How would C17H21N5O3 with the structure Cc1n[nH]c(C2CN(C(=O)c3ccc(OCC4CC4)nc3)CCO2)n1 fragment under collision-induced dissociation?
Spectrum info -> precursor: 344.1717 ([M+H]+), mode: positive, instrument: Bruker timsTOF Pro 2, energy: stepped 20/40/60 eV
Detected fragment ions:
# mz;Abund
344.1719;43
290.1249;39
273.1358;3
223.1560;5
176.0713;55
169.1090;21
126.0665;5
122.0241;100
98.0714;3
94.0289;17
81.0448;17
CCS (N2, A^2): 188.8
